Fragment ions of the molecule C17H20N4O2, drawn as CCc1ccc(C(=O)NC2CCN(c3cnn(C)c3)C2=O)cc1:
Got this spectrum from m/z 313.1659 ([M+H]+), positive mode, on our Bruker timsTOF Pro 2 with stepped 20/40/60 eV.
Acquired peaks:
- small peaks, below 5%: 295.156
- mid-size peaks, 5-30%: 77.039,79.055,103.055,105.070,164.082,313.166
- big peaks, above 30% of base peak: 133.066
